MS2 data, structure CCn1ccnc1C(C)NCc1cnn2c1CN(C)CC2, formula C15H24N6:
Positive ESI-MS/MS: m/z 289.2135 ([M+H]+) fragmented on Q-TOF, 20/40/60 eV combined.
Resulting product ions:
{289.214, 3} C15H25N6+
{150.103, 100} C8H12N3+
{123.093, 19} C7H11N2+
{107.061, 67} C6H7N2+
{97.077, 4} C5H9N2+
{95.061, 4} C5H7N2+
{80.050, 3} C5H6N+
